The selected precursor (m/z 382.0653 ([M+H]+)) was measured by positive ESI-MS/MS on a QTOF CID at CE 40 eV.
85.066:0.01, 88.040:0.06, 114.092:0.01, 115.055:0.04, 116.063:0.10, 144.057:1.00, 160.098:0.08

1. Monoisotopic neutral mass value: 381.0576
2. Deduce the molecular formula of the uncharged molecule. C17H20BrNO4
3. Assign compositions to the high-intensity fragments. 160.098 C7H14NO3+; 144.057 C10H8O+; 116.063 C9H8+
4. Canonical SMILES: O=C(O)CN(C(=O)C1CC1c1cccc(Br)c1)C1CCOCC1
